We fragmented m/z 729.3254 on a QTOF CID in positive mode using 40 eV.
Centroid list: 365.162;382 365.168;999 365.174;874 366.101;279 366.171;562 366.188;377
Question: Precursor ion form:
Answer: [2M+H]+
Question: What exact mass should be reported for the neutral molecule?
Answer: 364.1587
Question: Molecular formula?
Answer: C22H21FN2O2
